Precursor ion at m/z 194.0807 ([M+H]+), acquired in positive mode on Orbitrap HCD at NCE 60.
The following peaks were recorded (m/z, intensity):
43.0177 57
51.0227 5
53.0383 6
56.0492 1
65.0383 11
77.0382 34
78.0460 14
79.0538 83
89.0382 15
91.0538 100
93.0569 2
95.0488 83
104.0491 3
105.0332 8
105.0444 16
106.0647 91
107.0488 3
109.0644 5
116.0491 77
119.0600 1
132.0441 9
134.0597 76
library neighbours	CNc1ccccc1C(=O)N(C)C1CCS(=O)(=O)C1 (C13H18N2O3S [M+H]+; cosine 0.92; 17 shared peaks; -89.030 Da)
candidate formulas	C8H13F2NS (-1.3 ppm), C5H12ClN5O (+2.0 ppm), C10H11NO3 (-2.4 ppm)
formula	C10H11NO3
fragments	116.0491 C8H6N+, 106.0647 C7H8N+, 95.0488 C6H7O+, 91.0538 C7H7+, 79.0538 C6H7+
diagnostic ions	105.0332 = benzoyl, 77.0382 = phenyl
smiles	CC(=O)N(C)c1ccccc1C(=O)O
